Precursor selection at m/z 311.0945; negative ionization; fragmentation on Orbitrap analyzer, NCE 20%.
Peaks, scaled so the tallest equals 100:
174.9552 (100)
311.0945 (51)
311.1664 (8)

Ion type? [M-H]-. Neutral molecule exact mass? 312.1029. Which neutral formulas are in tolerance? C9H10F2N10O (+3.4 ppm), C13H19F3O3S (+3.4 ppm), C18H17ClN2O (-3.7 ppm); 28 CHNOPSFCl formulas within 5 ppm. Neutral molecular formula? C18H17ClN2O. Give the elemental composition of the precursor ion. C18H16ClN2O-. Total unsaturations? 11.
